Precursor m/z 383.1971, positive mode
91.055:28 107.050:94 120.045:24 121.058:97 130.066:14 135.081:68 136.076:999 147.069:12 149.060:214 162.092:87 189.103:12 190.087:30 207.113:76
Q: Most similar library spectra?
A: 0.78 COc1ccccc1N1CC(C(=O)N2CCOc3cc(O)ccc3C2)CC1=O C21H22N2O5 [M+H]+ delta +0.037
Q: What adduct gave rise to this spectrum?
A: [M+H]+
Q: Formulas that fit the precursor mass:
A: C22H26N2O4 (+1.5 ppm), C14H27F5N2O4 (+1.9 ppm), C22H26F4O (-5.6 ppm); 73 CHNOPSFCl formulas within 10 ppm
Q: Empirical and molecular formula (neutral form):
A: C22H26N2O4
Q: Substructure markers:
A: 91.055 = benzyl/tropylium
Q: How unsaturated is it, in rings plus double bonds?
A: 11
Q: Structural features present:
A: amide; lactam; methoxy; benzene ring
Q: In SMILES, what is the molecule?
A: CCOc1ccccc1CCC(=O)NC1CCN(c2ccccc2OC)C1=O
Q: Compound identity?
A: 3-(2-ethoxyphenyl)-N-[1-(2-methoxyphenyl)-2-oxopyrrolidin-3-yl]propanamide
Q: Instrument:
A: Bruker timsTOF Pro 2
Q: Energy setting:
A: 40 eV
Q: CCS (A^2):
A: 190.5
